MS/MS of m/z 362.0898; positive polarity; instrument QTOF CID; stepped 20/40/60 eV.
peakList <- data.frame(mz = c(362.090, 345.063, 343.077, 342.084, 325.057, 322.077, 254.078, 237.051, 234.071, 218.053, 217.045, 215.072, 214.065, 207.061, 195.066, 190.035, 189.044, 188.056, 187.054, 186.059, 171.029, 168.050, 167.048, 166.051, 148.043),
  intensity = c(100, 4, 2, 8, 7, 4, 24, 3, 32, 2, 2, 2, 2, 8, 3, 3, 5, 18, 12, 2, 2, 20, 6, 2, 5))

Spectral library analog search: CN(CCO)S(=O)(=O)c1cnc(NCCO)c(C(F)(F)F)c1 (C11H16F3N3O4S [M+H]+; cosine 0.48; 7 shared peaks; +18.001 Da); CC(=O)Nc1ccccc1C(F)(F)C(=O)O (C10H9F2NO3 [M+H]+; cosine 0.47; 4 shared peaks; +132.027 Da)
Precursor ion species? [M+H]+
Formula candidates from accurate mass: C13H14F3N5O2S (+1.4 ppm), C10H16ClN9O2S (-3.0 ppm), C9H21FN5O3PS2 (+4.9 ppm); 115 CHNOPSFCl formulas within 10 ppm
Provide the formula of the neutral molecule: C13H14F3N5O2S
The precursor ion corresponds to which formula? C13H15F3N5O2S+
Top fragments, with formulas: 345.063 C13H12F3N4O2S+, 342.084 C13H14F2N5O2S+, 325.057 C13H11F2N4O2S+
Precursor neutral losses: H3N (ammonia) to 345.063, FH (hydrogen fluoride) to 342.084
Structure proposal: CN(C)S(=O)(=O)c1cnn(-c2ccc(C(=N)N)c(C(F)(F)F)c2)c1
Compound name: 4-[4-(dimethylsulfamoyl)-1H-pyrazol-1-yl]-2-(trifluoromethyl)benzene-1-carboximidamide
